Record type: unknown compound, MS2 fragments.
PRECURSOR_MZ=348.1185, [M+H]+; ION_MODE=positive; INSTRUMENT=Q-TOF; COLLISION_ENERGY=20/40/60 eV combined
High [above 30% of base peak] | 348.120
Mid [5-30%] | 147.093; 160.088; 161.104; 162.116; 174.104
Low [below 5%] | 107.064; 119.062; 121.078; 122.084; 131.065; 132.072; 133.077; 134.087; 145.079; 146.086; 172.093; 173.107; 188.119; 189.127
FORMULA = C17H18FN3O2S
SMILES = Cn1nccc1C1=CC2CCC(C1)N2S(=O)(=O)c1cccc(F)c1
